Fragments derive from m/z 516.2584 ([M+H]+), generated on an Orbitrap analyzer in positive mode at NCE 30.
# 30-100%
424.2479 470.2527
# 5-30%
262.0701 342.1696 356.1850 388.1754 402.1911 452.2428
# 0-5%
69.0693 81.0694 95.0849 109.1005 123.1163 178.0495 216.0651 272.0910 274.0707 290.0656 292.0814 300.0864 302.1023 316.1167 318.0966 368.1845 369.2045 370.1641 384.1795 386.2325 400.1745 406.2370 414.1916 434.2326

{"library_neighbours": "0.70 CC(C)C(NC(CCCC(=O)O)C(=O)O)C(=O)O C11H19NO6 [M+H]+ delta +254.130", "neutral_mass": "515.2519", "formula": "C28H37NO8", "fragments": "470.2527 C27H36NO6+; 452.2428 C27H34NO5+; 424.2479 C26H34NO4+; 402.1911 C22H28NO6+; 342.1696 C20H24NO4+", "neutral_losses": "CH2O2 (formic acid (or H2O + CO)) to 470.2527", "rdbe": "11", "class": "Amino acids, peptides, and analogues", "groups": "carboxylic acid; lactam; phenol; alcohol; benzene ring; prenyl", "smiles": "CC(C)=CCCC(C)=CCCC1(C)Oc2c(c(O)cc3c2CN(C(CCC(=O)O)C(=O)O)C3=O)CC1O"}
